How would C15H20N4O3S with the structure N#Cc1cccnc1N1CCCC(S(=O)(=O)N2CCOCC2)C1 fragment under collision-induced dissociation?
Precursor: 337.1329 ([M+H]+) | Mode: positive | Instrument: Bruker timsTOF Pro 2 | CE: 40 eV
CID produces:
mz,intensity,formula
103.0294,3,C6H3N2+
120.0561,5,C6H6N3+
132.0562,49,C7H6N3+
144.0567,4,C8H6N3+
158.0722,55,C9H8N3+
169.0768,11,C11H9N2+
171.0796,3,
186.1034,100,C11H12N3+
